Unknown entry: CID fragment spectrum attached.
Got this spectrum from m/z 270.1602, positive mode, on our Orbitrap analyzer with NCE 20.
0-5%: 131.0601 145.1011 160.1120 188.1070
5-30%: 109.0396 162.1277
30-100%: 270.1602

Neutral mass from [M+H]+: 270.1602 - 1.0073 = 269.1529 Da.
Entry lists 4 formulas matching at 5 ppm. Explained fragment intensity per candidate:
C16H19N3O +0.4 ppm, 100%
C8H21ClFN7 -0.7 ppm, 50%
C8H23N5O3S +2.8 ppm, 0%
C13H20FN3O2 -3.8 ppm, 93%
Result: C16H19N3O explains the most MS/MS signal at +0.4 ppm, RDBE 9.
Assign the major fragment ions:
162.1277 C11H16N+, loss of C5H4N2O
109.0396 C5H5N2O+, loss of C11H15N
Pretty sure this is Cc1[nH]ncc1C(=O)N1CCC(c2ccccc2)CC1 - formula checks out as C16H19N3O.
